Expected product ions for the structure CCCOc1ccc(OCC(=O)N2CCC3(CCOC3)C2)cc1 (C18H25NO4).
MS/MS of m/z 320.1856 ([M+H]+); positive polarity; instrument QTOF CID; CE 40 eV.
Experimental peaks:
82.065(30), 95.049(36), 97.089(16), 99.068(14), 109.029(27), 110.037(100), 112.076(17), 123.045(71), 126.092(90), 128.108(59), 139.100(23), 140.108(35), 141.079(58), 151.040(19), 152.084(13), 165.092(23)
Collision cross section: 188.3
